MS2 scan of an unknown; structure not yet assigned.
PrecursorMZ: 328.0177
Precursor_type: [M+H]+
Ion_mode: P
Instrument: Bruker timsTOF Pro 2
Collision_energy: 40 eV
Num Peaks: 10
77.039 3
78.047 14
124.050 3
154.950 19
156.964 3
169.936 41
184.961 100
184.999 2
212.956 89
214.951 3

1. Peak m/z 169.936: C6H3BrO+
2. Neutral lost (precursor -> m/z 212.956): C5H9NO2
3. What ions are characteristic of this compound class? 77.039 = phenyl
4. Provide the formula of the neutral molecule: C13H14BrNO4
5. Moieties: carboxylic acid, amide, methoxy, benzene ring, aryl bromide
6. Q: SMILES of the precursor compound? COc1ccc(Br)c(C(=O)N(CC(=O)O)C2CC2)c1
